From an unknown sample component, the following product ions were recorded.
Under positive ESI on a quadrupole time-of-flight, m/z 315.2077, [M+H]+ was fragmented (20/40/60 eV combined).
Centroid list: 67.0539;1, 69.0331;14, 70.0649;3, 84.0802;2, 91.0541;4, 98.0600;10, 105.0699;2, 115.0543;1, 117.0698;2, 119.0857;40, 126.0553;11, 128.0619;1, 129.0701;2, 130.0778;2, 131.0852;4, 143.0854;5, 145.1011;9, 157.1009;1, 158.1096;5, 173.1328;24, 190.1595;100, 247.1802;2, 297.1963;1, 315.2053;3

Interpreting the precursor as [M+H]+ gives M = 315.2077 - 1.0073, i.e. 314.2004 Da.
Of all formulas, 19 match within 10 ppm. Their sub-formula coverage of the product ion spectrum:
C16H27FN2O3 -0.5 ppm, 76%
C19H26N2O2 +3.2 ppm, 100%
C12H23FN8O +8.1 ppm, 92%
C14H24F2N6 -8.4 ppm, 84%
Top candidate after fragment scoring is C19H26N2O2 at +3.2 ppm with RDBE 8.
Fragment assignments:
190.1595 C13H20N+, loss of C6H7NO2
173.1328 C13H17+, loss of C6H10N2O2
158.1096 C12H14+, loss of C7H13N2O2
145.1011 C11H13+, loss of C8H14N2O2
143.0854 C11H11+, loss of C8H16N2O2
126.0553 C6H8NO2+, loss of C13H19N
119.0857 C9H11+, loss of C10H16N2O2
98.0600 C5H8NO+, loss of C14H19NO
69.0331 C4H5O+, loss of C15H22N2O
The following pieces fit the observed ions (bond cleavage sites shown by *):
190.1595 *N1CCCCC1c1cccc(C)c1C
173.1328 *CCCCC(*)c1cccc(C)c1C
158.1096 *CCCC(*)c1cccc(C)c1C
145.1011 *CCC(*)c1cccc(C)c1C
Formula C19H26N2O2 - structure Cc1cccc(C2CCCCN2C(=O)CNC(=O)C2CC2)c1C.
